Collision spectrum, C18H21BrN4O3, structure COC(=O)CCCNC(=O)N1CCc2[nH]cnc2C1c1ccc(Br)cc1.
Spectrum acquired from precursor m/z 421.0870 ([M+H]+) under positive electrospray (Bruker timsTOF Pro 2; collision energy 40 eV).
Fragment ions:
148.0507|0.24 (C7H6N3O+)
169.0769|0.33 (C11H9N2+)
181.0765|0.32 (C12H9N2+)
182.0842|0.97 (C12H10N2+)
182.9442|0.29
249.0027|0.34 (C11H10BrN2+)
261.0021|0.61 (C12H10BrN2+)
304.0082|1.00 (C13H11BrN3O+)
